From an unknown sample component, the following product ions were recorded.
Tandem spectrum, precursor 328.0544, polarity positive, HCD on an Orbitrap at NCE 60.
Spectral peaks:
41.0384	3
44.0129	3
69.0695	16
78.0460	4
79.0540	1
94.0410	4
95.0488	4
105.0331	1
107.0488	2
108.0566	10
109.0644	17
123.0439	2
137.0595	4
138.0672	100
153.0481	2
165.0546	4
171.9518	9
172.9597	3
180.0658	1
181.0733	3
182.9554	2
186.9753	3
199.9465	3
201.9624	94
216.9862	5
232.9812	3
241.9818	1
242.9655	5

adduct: [M+H]+
fragments: 201.9624 C7H7BrO2+; 138.0672 C8H10O2+; 109.0644 C7H9O+
formula: C14H18BrNO3
rdbe: 6
groups: amide; methoxy; benzene ring; aryl bromide
smiles: COc1cc(C(=O)NC2CCCC2)cc(OC)c1Br
